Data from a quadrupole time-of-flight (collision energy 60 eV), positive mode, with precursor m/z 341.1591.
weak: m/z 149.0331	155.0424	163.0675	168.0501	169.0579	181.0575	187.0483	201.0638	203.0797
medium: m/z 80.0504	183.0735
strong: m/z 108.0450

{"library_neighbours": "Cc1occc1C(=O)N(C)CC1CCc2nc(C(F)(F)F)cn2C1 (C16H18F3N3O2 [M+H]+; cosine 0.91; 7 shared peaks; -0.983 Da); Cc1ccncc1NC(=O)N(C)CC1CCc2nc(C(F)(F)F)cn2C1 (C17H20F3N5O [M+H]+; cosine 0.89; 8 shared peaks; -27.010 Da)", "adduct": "[M+H]+", "neutral_mass": "340.1511", "formula": "C16H19F3N4O", "smiles": "n1c(C(F)(F)F)cn2c1CCC(CN(C)C(=O)c1cc[nH]c1C)C2"}
